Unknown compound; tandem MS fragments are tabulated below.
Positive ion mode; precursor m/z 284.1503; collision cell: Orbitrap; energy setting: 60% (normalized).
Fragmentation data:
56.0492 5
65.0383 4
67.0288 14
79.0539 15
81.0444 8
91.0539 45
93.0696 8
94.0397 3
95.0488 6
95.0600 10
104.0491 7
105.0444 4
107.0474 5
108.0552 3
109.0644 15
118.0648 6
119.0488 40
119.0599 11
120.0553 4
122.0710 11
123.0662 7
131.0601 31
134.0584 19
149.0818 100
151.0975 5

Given [M+H]+, one obtains M = 284.1503 - 1.0073 = 283.1430 Da.
Formula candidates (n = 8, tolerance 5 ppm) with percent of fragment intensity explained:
C15H25NS2 +0.6 ppm, 23%
C15H17N5O -1.0 ppm, 100%
C7H19ClFN9 -2.0 ppm, 17%
C10H17F4N5 +3.6 ppm, 17%
C14H21NO5 +3.7 ppm, 39%
Since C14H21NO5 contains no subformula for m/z 149.0818, and C15H17N5O yields C7H9N4+, the latter is preferred.
Preferred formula C15H17N5O -- -1.0 ppm, RDBE 10, strongest fragment support.
Fragment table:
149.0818 C7H9N4+, loss of C8H9NO
134.0584 C6H6N4+, loss of C9H12NO
123.0662 C5H7N4+, loss of C10H11NO
119.0488 C8H7O+, loss of C7H11N5
118.0648 C8H8N+, loss of C7H10N4O
104.0491 C7H6N+, loss of C8H12N4O
93.0696 C7H9+, loss of C8H9N5O
91.0539 C7H7+, loss of C8H11N5O
79.0539 C6H7+, loss of C9H11N5O
Assign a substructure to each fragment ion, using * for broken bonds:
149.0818 *c1[nH]nc2c1c(CC)nn2C
123.0662 *c1nn(C)c2n[nH]c(*)c12
119.0488 *C(=O)c1ccc(C)cc1
93.0696 *c1ccc(C)cc1
It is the C15H17N5O compound drawn as CCc1nn(C)c2n[nH]c(NC(=O)c3ccc(C)cc3)c12.
